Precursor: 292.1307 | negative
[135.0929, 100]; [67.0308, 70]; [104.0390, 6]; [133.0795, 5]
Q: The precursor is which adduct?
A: [M-H]-
Q: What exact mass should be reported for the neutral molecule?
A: 293.1376
Q: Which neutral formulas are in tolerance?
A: C14H19N3O4 (+1.4 ppm), C13H24ClNO4 (-4.8 ppm), C14H19F4NO (-7.8 ppm), C12H18F3N3O2 (+9.8 ppm); 20 CHNOPSFCl formulas within 10 ppm
Q: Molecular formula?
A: C14H19N3O4
Q: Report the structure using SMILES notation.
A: O=C(O)C1COCCN1C(=O)c1ccn(C2CCCC2)n1
Q: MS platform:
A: Bruker timsTOF Pro 2
Q: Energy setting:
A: 60 eV
Q: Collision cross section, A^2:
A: 174.3
